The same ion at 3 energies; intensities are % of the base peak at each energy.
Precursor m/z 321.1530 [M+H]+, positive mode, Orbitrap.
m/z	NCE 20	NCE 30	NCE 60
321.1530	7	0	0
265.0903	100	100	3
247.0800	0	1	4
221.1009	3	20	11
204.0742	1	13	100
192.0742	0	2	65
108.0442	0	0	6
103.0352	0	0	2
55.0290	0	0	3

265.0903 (C9H12F3N4O2+) rules the low-energy spectrum, and 204.0742 (C8H9F3N3+) rules the high-energy one.
1. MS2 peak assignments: 265.0903 C9H12F3N4O2+; 221.1009 C8H12F3N4+; 204.0742 C8H9F3N3+; 192.0742 C7H9F3N3+
2. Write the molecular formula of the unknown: C13H19F3N4O2
3. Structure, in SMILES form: CC(C)(C)OC(=O)NCc1nnc2n1CC(C(F)(F)F)CC2
